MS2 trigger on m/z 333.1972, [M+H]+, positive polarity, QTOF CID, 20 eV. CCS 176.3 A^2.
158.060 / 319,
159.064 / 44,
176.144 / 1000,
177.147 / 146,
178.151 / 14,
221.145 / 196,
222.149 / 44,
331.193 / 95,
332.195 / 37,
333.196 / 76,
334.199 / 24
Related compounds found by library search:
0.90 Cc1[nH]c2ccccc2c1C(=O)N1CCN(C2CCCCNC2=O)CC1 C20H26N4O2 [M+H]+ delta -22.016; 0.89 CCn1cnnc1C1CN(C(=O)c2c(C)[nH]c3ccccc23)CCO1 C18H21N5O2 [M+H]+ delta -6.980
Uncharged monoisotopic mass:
332.1889
Give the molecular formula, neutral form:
C22H24N2O
MS2 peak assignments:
176.144 C12H18N+; 158.060 C10H8NO+
Structure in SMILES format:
CC1(c2ccccc2)CCCN(Cc2c[nH]c(=O)c3ccccc23)C1
